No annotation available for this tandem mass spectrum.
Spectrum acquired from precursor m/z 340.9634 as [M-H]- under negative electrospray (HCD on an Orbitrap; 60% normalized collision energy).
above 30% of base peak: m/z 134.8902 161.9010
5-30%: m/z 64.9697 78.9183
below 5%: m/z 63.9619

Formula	C9H15BrN2O3S2
Smiles	c1(S(=O)(=O)NCC(O)CC(C)C)sncc1Br
